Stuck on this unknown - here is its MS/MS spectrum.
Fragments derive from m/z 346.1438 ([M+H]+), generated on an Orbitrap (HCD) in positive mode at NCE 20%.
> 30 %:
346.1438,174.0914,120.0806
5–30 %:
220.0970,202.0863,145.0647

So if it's [M+H]+, the molecule itself is 346.1438 - 1.0073 = 345.1365 Da.
How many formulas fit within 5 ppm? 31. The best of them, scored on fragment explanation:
C22H19NO3 +0.1 ppm, 100%
C13H21FN5O3P -0.2 ppm, 100%
C12H17F2N7O3 +1.2 ppm, 100%
C19H20FNO4 -3.2 ppm, 100%
Fragment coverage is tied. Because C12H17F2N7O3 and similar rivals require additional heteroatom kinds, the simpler C22H19NO3 is chosen (+0.1 ppm; RDBE 14).
Proposed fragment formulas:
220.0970 C12H14NO3+, loss of C10H6
202.0863 C12H12NO2+, loss of C10H8O
174.0914 C11H12NO+, loss of C11H8O2
145.0647 C10H9O+, loss of C12H11NO2
120.0806 C8H10N+, loss of C14H10O3
Fragment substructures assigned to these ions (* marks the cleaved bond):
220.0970 *OC(=O)C1CC(=O)N(c2ccc(C)cc2)C1
202.0863 *C(=O)C1CC(=O)N(c2ccc(C)cc2)C1
174.0914 *C1CC(=O)N(c2ccc(C)cc2)C1
145.0647 *Oc1cccc2ccccc12
Taken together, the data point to Cc1ccc(N2CC(C(=O)Oc3cccc4ccccc34)CC2=O)cc1 (C22H19NO3).
